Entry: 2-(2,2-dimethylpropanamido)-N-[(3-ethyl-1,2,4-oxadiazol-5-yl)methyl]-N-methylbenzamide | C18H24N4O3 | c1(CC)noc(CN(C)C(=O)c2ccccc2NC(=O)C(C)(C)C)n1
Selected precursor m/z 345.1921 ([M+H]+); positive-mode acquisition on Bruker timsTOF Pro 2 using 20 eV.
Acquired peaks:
INTENSE [above 30% of base peak]: 141.103	196.108	204.102 [C12H14NO2+] | MODERATE [5-30%]: 109.076	142.098 [C6H12N3O+]	186.103 [C11H12N3+]	205.110 [C10H13N4O+] | FAINT [below 5%]: 99.053	133.103	182.093
Collision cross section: 277.6
